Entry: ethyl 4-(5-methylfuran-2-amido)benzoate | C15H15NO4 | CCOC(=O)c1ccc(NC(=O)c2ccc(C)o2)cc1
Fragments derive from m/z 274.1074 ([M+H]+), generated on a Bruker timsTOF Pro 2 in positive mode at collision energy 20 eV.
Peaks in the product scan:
83.049 = 12, 109.029 = 74, 120.045 = 6, 148.076 = 3, 192.066 = 4, 201.079 = 3, 202.087 = 58, 228.066 = 10, 230.118 = 4, 246.077 = 19, 274.108 = 100
